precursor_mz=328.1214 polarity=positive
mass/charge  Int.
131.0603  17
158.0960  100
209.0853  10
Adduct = [M+H]+
Candidate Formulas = C13H15F2N5O3 (-0.5 ppm), C18H18ClN3O (+0.9 ppm), C9H22N5O4PS (+3.4 ppm), C17H23Cl2NO (-4.7 ppm); 25 CHNOPSFCl formulas within 5 ppm
Formula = C18H18ClN3O
Fragments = 158.0960 C11H12N+, 131.0603 C8H7N2+
Smiles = Cc1cc2cc(CNC(=O)Nc3ccc(Cl)cc3)ccc2n1C
Instrument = Orbitrap ID-X
Collision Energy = 60% (normalized)
